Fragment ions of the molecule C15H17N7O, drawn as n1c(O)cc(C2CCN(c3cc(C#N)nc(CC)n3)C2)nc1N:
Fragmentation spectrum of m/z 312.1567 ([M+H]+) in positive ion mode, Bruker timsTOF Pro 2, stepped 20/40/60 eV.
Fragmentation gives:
{"peakList": {"312.1576": 100,"122.0606": 19,"164.0824": 13,"225.1141": 12,"253.1089": 10,"161.0826": 9,"152.0824": 7,"295.1299": 7,"132.0560": 6,"147.0559": 4,"94.0656": 4,"110.0604": 4}}
Ion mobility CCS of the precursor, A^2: 179.0
